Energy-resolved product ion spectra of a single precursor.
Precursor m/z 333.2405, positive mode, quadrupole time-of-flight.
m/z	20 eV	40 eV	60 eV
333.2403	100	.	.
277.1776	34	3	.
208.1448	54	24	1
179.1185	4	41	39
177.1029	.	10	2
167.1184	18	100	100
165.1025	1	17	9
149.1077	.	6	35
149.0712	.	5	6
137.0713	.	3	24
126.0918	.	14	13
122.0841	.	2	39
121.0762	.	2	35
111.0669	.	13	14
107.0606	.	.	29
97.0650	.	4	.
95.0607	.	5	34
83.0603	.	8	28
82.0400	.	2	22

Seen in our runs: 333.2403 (C17H29N6O+) tops the low-energy scan, 167.1184 (C9H15N2O+) tops the high-energy scan.
Q: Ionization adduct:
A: [M+H]+
Q: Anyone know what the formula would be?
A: C17H28N6O
Q: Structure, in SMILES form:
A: Cn1ccnc1C1OCCCC1CNCc1ncnn1C(C)(C)C
